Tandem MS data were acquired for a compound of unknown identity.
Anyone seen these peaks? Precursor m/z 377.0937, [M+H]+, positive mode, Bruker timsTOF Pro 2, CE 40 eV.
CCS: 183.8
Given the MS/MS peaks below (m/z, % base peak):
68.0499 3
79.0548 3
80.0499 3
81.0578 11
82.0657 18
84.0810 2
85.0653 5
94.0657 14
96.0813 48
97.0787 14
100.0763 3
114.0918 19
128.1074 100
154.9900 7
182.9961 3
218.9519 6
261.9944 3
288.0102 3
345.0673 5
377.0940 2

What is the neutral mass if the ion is [M+H]+? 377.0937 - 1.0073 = 376.0864 Da.
Taking C15H21ClN2O5S from the 163 candidates at 10 ppm (+1.2 ppm error, RDBE 6).
Explaining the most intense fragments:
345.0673 C14H18ClN2O4S+, loss of methanol (CH4O)
218.9519 C7H4ClO4S+, loss of C8H18N2O
154.9900 C7H4ClO2+, loss of C8H18N2O3S
128.1074 C7H14NO+, loss of C8H8ClNO4S
114.0918 C6H12NO+, loss of C9H10ClNO4S
96.0813 C6H10N+, loss of C9H12ClNO5S
94.0657 C6H8N+, loss of C9H14ClNO5S
82.0657 C5H8N+, loss of C10H14ClNO5S
81.0578 C5H7N+, loss of C10H15ClNO5S
The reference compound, Clc1cc(S(=O)(=O)N(C)CC2CC(OC)CN2C)ccc1C(=O)O, has the formula C15H21ClN2O5S.
